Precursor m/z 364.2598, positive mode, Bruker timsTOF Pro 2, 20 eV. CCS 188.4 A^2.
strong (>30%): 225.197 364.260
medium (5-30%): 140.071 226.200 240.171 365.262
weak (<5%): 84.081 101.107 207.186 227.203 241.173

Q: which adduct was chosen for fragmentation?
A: [M+H]+
Q: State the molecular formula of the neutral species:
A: C20H33N3O3
Q: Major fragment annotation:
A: 240.171 C12H22N3O2+; 225.197 C13H25N2O+; 140.071 C7H10NO2+
Q: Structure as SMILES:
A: CC1CN(C(=O)C2CCNC(=O)CC2)CC1NC(=O)CC1CCCCC1
